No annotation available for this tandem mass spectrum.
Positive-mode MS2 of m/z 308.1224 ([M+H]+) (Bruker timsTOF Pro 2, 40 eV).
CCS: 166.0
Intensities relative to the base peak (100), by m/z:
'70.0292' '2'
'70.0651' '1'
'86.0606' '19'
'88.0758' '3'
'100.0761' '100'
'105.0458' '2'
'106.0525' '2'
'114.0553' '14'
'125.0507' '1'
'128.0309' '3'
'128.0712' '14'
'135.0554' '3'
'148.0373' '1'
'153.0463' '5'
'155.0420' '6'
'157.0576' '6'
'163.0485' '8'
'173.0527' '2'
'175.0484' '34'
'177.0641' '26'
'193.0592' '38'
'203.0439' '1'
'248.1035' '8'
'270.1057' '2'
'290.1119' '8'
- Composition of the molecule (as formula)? C12H16F3N3O3
- Deduced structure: O=C(Cn1cc(CCO)c(C(F)(F)F)n1)N1CCOCC1
